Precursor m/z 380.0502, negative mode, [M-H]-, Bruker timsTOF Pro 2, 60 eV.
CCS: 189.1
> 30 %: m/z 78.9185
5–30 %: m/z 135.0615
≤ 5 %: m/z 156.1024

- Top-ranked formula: C17H20BrNO4
- Precursor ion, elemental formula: C17H19BrNO4-
- Exercise: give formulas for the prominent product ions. 78.9185 Br-
- Are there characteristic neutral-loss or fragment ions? 78.9185 = bromide
- What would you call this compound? 2-({[4-(4-bromophenyl)oxan-4-yl]methyl}carbamoyl)cyclopropane-1-carboxylic acid
- In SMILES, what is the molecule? O=C(O)C1CC1C(=O)NCC1(c2ccc(Br)cc2)CCOCC1
